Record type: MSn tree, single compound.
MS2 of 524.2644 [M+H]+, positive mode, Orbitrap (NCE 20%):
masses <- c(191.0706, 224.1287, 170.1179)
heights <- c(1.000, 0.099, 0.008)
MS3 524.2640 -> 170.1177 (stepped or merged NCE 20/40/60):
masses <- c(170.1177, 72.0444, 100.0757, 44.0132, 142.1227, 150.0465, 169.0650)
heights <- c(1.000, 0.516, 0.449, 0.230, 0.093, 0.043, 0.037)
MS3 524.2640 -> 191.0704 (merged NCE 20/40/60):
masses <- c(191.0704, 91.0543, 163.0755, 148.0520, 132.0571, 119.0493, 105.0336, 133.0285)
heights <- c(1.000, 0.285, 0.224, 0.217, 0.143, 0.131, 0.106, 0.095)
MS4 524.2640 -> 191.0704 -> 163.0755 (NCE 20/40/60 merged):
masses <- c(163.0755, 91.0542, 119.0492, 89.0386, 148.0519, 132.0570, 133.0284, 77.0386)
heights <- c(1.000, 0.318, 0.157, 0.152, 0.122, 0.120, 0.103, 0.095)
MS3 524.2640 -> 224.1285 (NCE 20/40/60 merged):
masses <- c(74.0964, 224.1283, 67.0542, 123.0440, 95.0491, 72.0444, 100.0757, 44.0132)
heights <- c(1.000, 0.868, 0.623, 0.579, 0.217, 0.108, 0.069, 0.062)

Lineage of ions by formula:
C30H38NO7+ -(C21H22O5)-> C9H16NO2+
C30H38NO7+ -(C19H27NO4)-> C11H11O3+ -(CO)-> C10H11O2+
C30H38NO7+ -(C18H20O4)-> C12H18NO3+
Formula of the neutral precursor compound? C30H37NO7
Can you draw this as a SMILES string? CCN(CC)C(=O)CC(C)(C(=O)C=Cc1ccc(OC)c(OC)c1)C(=O)C=Cc1ccc(OC)c(OC)c1
Which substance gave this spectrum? TML-6
